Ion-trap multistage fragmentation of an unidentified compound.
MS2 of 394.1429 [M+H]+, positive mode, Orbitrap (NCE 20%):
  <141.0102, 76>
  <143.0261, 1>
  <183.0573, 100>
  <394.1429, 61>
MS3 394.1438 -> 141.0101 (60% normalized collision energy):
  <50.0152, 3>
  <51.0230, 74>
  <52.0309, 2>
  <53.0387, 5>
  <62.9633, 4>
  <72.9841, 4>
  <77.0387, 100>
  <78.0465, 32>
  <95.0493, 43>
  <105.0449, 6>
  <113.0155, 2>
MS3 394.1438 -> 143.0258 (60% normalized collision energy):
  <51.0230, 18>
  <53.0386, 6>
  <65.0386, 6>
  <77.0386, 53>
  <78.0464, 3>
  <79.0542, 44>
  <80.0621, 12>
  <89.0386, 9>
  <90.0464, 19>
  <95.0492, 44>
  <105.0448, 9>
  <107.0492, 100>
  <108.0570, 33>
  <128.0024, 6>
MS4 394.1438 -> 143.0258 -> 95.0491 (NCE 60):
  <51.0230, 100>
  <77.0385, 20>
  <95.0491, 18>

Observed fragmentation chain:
C21H21ClN5O+ -(C14H15N5)-> C7H6ClO+
C21H21ClN5O+ -(C14H13N5)-> C7H8ClO+ -(CHCl)-> C6H7O+
{"formula": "C21H20ClN5O", "smiles": "CC(C)Oc1cc(Cl)ccc1CNc1cc(-c2ccccc2)nc2ncnn12"}
